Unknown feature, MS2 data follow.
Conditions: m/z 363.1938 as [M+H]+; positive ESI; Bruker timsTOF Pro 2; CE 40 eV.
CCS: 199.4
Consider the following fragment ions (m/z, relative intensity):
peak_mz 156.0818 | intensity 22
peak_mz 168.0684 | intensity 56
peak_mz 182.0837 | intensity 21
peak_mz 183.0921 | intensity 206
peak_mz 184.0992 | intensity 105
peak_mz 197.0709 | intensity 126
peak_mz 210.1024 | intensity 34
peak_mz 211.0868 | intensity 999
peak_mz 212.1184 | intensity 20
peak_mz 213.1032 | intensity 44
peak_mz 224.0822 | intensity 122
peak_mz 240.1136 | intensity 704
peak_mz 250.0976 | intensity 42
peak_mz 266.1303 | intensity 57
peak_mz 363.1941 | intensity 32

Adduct [M+H]+ -> M = 363.1938 - 1.0073 = 362.1865 Da
How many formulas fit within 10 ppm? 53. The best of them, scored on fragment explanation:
C17H23FN6O2 -0.4 ppm, 94%
C18H27N4O2P -1.8 ppm, 94%
C17H31O6P +1.9 ppm, 95%
C12H24ClFN10 +2.0 ppm, 91%
C20H22N6O +2.8 ppm, 100%
C20H22N6O is favoured by the fragmentation data (+2.8 ppm; RDBE 13).
Working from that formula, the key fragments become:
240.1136 C14H14N3O+, loss of C6H9N3
224.0822 C13H10N3O+, loss of C7H13N3
211.0868 C13H11N2O+, loss of C7H12N4
197.0709 C12H9N2O+, loss of C8H14N4
183.0921 C12H11N2+, loss of C8H12N4O
Suggested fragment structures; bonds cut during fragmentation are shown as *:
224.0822 *N(*)C(=O)c1ccc(N(C)c2ccccc2)nc1
211.0868 *C(=O)c1ccc(N(C)c2ccccc2)nc1
197.0709 *C(=O)c1ccc(N(*)c2ccccc2)nc1
183.0921 *c1ccc(N(C)c2ccccc2)nc1
Record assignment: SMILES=Cc1nc(C)n(C2CN(C(=O)c3ccc(N(C)c4ccccc4)nc3)C2)n1; formula=C20H22N6O
